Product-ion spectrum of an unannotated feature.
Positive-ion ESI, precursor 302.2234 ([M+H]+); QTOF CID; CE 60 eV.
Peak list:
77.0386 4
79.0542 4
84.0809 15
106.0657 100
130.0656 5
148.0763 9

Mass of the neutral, [M+H]+ basis: 302.2234 - 1.0073 = 301.2161 Da
Within 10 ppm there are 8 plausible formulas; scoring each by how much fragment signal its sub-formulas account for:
C15H28FN3O2 -1.4 ppm, 14%
C18H27N3O +2.4 ppm, 100%
C16H32NO2P -3.1 ppm, 14%
C11H24FN9 +7.5 ppm, 97%
C15H31N3OS -8.8 ppm, 14%
Fragments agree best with C18H27N3O, which has 7 rings plus double bonds and a +2.4 ppm error.
Major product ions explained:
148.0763 C9H10NO+, loss of C9H18N2
130.0656 C9H8N+, loss of C9H20N2O
106.0657 C7H8N+, loss of C11H20N2O
84.0809 C5H10N+, loss of C13H18N2O
79.0542 C6H7+, loss of C12H21N3O
Observed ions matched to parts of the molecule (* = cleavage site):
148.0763 *Cc1ccccc1NC(C)=O
106.0657 *Cc1ccccc1N*
84.0809 *CN1CCCC1
79.0542 *c1ccccc1*
Identified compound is N-[2-({2-[(pyrrolidin-1-yl)methyl]pyrrolidin-1-yl}methyl)phenyl]acetamide; C18H27N3O; CC(=O)Nc1ccccc1CN1CCCC1CN1CCCC1
